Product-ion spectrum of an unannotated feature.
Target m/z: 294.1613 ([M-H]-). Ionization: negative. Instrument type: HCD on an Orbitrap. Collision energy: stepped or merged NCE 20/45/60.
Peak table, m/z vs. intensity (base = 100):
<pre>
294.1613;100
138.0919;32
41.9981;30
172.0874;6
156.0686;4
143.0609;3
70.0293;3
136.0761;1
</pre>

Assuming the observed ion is [M-H]-, M is 294.1613 + 1.0073 = 295.1686 Da.
There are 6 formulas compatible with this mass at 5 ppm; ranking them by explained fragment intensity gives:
C18H21N3O +0.4 ppm, 100%
C8H19F2N9O +1.7 ppm, 100%
C15H22FN3O2 -3.5 ppm, 100%
Tie-break: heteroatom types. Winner C18H21N3O (+0.4 ppm, RDBE 10); runner-up C8H19F2N9O needs more element kinds.
Product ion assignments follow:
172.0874 C10H10N3-, loss of C8H10O
156.0686 C10H8N2-, loss of C8H12NO
138.0919 C8H12NO-, loss of C10H8N2
41.9981 CNO-, loss of C17H20N2; cyanate
Structure: O=C(NCc1ccc(-c2cnc[nH]2)cc1)C1CC12CCCC2 (C18H21N3O).
